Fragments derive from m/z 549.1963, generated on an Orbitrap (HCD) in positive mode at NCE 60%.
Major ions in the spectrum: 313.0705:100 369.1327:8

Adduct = [M+H]+
Neutral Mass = 548.1894
Formula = C27H32O12
Precursor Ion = C27H33O12+
Neutral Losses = C6H12O6 (a hexose) to 369.1327
Class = Phenylpropanoids and polyketides / Flavonoids
Name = Maohuoside A
Smiles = COc1ccc(-c2oc3c(CCC(C)(C)O)c(OC4OC(CO)C(O)C(O)C4O)cc(O)c3c(=O)c2O)cc1
